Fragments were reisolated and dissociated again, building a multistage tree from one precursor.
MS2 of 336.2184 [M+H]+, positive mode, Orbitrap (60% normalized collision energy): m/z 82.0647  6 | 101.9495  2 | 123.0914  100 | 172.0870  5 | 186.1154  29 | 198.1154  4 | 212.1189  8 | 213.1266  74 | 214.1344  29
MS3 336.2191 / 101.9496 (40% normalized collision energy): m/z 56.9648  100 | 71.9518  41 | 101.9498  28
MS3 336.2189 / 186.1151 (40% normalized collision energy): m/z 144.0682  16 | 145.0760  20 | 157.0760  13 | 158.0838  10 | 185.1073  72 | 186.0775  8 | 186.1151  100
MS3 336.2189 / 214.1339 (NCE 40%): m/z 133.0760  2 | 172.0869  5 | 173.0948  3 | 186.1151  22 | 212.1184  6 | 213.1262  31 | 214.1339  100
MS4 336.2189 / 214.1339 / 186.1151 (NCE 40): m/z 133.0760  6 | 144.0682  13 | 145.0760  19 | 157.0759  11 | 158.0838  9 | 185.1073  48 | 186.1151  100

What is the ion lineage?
C20H26N5+, minus C8H12N3 gives C12H14N2+
C20H26N5+, minus C7H10N2 gives C13H16N3+, minus CH2N gives C12H14N2+
{"formula": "C20H25N5", "smiles": "c1cc(NC(C)c2cc(C)n(C)n2)ccc1-c1cn2c(n1)CCCC2"}
